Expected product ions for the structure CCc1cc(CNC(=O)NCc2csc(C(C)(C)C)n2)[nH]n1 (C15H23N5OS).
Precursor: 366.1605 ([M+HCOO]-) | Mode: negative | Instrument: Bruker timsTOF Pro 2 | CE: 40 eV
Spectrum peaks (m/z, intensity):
HIGH [> 30 %]: 124.0874
MID [5–30 %]: 95.0616, 169.0805
CCS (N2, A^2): 199.2
